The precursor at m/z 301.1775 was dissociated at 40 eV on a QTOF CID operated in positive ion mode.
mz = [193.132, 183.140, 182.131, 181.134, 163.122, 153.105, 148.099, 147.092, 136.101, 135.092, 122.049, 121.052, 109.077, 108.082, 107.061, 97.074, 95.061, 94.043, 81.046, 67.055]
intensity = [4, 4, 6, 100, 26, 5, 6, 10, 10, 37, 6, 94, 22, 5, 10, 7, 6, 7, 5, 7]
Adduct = [M+H]+
Formula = C15H20N6O
Groups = nitrile; pyrazole
Smiles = CCn1cc(C2OCCCC2CNc2[nH]ncc2C#N)cn1
Name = 5-({[(2R,3S)-2-(1-ethyl-1H-pyrazol-4-yl)oxan-3-yl]methyl}amino)-1H-pyrazole-4-carbonitrile
